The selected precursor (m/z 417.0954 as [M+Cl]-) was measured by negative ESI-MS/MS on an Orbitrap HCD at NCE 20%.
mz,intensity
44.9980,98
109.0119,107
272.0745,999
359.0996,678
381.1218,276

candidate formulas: C20H19FN4OS (-0.9 ppm), C17H17F3N4O3 (+1.9 ppm), C11H18F3N8O2P (+4.6 ppm), C15H14F4N8 (-4.6 ppm); 67 CHNOPSFCl formulas within 5 ppm
formula: C20H19FN4OS
fragments: 272.0745 C13H12N4OS-
